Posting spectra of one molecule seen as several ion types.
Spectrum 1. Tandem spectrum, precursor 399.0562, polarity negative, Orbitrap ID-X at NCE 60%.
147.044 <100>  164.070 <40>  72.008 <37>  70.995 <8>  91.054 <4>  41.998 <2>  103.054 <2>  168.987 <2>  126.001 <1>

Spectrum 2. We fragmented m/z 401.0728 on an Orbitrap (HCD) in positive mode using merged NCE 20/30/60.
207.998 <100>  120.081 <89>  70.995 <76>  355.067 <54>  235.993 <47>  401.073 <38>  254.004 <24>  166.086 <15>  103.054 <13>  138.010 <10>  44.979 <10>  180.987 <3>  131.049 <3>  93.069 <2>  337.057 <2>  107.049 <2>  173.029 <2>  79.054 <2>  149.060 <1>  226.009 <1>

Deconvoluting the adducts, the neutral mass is 400.0635 from 399.0562 as [M-H]-; 400.0655 from 401.0728 as [M+H]+.
- Candidate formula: C20H17ClN2O3S
- Peak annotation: from the [M+H]+ precursor, 355.067 C19H16ClN2OS+; 235.993 C11H7ClNOS+; 207.998 C10H7ClNS+; 166.086 C9H12NO2+; 120.081 C8H10N+
- 2D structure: O=C(Cc1csc(-c2ccc(Cl)cc2)n1)NC(Cc1ccccc1)C(=O)O
